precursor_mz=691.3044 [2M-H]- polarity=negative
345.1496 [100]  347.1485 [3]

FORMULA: C15H26N2O5S
INSTRUMENT: Bruker timsTOF Pro 2
COLLISION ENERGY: 20 eV
CCS: 249.0
